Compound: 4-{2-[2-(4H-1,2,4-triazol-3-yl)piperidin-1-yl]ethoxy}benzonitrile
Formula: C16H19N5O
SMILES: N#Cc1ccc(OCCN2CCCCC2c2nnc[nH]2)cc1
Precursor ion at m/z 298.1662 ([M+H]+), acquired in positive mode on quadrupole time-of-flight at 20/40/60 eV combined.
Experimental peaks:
# m/z|RelativeIntensity|annotation
82.066|0.02|C5H8N+
83.073|0.12|C5H9N+
96.081|0.03|C6H10N+
111.105|0.06|C7H13N+
229.134|1.00|C14H17N2O+
298.167|0.45|C16H20N5O+
Ion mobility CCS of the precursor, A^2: 176.6
